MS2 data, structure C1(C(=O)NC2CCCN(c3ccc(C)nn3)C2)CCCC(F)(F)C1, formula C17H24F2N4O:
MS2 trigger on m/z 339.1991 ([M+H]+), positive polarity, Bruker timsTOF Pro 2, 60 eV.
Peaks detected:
79.0550 (0.212)
95.0610 (0.191)
99.0609 (0.426) [C6H8F+]
110.0718 (0.174) [C5H8N3+]
122.0718 (0.848) [C6H8N3+]
134.0719 (0.341)
148.0877 (0.958)
176.1189 (1.000)
Ion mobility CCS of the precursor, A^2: 176.2
